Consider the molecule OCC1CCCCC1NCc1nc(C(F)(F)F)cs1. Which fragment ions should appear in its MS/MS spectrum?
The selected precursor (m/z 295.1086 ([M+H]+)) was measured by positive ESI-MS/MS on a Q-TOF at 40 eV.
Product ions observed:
High:
95.0860 [C7H11+],142.1232 [C8H16NO+],153.9941 [C4H3F3NS+],165.9939 [C5H3F3NS+]
Mid:
93.0704 [C7H9+],124.1127 [C8H14N+],133.9877,183.0208 [C5H6F3N2S+]
Low:
77.0386 [C6H5+],91.0546 [C7H7+],122.0220
CCS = 163.6
